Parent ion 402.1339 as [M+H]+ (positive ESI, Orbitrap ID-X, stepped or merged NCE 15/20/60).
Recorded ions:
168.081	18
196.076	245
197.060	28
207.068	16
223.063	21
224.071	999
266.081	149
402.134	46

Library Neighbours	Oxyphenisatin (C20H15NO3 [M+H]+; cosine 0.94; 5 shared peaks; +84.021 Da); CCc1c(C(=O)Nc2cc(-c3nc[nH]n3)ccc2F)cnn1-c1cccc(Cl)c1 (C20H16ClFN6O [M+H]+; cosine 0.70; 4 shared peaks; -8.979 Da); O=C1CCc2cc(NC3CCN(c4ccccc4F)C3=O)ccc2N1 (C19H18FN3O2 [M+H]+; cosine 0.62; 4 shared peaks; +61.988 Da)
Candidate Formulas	C24H19NO5 (+0.7 ppm), C25H23NS2 (-1.4 ppm), C10H21F5N5O4P (+3.7 ppm); 72 CHNOPSFCl formulas within 5 ppm
Formula	C24H19NO5
Precursor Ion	C24H20NO5+
Fragments	266.081 C16H12NO3+; 224.071 C14H10NO2+; 196.076 C13H10NO+
Class	Benzenoids > Phenol esters
Smiles	CC(=O)Oc1ccc(C2(c3ccc(OC(C)=O)cc3)C(=O)Nc3ccccc32)cc1
Name	Oxyphenisatin acetate
